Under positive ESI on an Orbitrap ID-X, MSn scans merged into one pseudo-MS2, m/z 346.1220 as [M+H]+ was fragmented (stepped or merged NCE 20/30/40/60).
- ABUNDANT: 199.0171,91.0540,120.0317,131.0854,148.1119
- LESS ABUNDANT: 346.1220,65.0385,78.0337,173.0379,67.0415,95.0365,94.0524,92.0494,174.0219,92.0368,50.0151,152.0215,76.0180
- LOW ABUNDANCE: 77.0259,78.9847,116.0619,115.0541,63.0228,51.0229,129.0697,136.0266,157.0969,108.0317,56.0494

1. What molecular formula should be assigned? C17H19N3O3S
2. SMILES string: CC1(c2ccccc2)CN(C(=O)Nc2ccc(S(C)(=O)=O)cn2)C1
